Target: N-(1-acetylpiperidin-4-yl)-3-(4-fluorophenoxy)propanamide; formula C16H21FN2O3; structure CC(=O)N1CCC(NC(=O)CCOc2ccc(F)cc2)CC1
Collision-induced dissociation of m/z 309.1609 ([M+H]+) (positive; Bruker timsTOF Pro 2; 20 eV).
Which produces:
(309.161,100)
(267.151,23)
(197.129,3)
(167.051,8)
(143.118,73)
(126.092,57)
(125.040,3)
(84.081,19)
CCS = 170.8
